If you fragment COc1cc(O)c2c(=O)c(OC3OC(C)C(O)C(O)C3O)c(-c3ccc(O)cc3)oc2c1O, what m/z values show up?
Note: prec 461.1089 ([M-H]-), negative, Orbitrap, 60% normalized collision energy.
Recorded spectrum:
{59.014, 4} [C2H3O2-]; {110.001, 3} [C5H2O3-]; {123.045, 4}; {133.029, 7}; {164.983, 15}; {165.990, 19}; {177.990, 3}; {178.998, 3}; {183.045, 3}; {199.039, 3}; {215.034, 12}; {227.034, 11}; {243.029, 19} [C13H7O5-]; {255.028, 54} [C14H7O5-]; {271.023, 100} [C14H7O6-]; {272.031, 6} [C14H8O6-]; {299.018, 54} [C15H7O7-]; {300.026, 9} [C15H8O7-]
